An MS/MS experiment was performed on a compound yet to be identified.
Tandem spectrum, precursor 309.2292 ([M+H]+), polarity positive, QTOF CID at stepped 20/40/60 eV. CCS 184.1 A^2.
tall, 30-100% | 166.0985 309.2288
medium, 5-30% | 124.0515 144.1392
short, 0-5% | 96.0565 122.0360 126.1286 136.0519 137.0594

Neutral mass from [M+H]+: 309.2292 - 1.0073 = 308.2219 Da.
10 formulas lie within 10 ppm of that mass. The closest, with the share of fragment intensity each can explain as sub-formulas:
C9H28N10S 0.0 ppm, 95%
C13H29FN4O3 -1.4 ppm, 97%
C16H28N4O2 +2.3 ppm, 100%
C14H33N2O3P -3.1 ppm, 97%
Tie-break: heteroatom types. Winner C16H28N4O2 (+2.3 ppm, RDBE 5); runner-up C13H29FN4O3 needs more element kinds.
Interpretation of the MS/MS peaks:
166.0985 C8H12N3O+, loss of C8H17NO
144.1392 C8H18NO+, loss of C8H11N3O
137.0594 C8H9O2+, loss of C8H20N4
126.1286 C8H16N+, loss of C8H13N3O2
124.0515 C5H6N3O+, loss of C11H23NO
Portions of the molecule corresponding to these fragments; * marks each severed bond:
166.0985 *C(=O)Nc1cc(CCC)nn1C
144.1392 *N1CC(C)(C)OC(C)(C)C1
124.0515 *C(=O)Nc1cc(*)nn1C
Record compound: 2,2,6,6-tetramethyl-N-(1-methyl-3-propyl-1H-pyrazol-5-yl)morpholine-4-carboxamide [C16H28N4O2] CCCc1cc(NC(=O)N2CC(C)(C)OC(C)(C)C2)n(C)n1
